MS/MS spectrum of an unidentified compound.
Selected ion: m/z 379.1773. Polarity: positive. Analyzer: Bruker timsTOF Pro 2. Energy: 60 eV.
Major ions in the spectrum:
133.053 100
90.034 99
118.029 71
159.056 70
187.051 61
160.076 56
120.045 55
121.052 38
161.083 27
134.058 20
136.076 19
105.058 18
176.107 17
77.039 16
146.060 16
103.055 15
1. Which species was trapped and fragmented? [M+H]+
2. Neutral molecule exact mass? 378.1692
3. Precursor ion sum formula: C21H23N4O3+
4. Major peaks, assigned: 159.056 C9H7N2O+; 118.029 C7H4NO+; 90.034 C6H4N+
5. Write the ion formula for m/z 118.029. C7H4NO+
6. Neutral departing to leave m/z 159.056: C12H16N2O2
7. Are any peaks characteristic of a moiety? 77.039 = phenyl
8. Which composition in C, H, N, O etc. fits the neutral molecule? C21H22N4O3
9. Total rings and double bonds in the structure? 13
10. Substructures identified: amide; methoxy; aniline nitrogen; benzene ring; pyrrolidine
11. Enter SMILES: COc1ccccc1N1CCC(NC(=O)c2cccc(-c3nnc(C)o3)c2)C1
